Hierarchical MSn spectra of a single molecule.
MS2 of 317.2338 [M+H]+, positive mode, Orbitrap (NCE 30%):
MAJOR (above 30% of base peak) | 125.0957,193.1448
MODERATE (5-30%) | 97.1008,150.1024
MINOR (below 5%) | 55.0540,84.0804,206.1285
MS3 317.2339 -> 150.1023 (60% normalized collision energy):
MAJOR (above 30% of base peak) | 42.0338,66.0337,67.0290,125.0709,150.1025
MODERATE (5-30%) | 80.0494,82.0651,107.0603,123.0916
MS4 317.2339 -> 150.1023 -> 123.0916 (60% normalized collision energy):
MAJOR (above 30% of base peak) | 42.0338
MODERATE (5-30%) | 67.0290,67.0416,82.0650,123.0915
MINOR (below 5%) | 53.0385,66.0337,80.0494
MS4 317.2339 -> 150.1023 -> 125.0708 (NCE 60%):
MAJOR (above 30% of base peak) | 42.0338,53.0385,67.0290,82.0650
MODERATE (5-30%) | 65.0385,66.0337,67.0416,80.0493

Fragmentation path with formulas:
C18H29N4O+ -(C10H17NO)-> C8H12N3+ -(CHN)-> C7H11N2+
1. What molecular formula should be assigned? C18H28N4O
2. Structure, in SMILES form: Cc1cc(C)nc(N2CCN(C(=O)C3C(C)(C)C3(C)C)CC2)n1
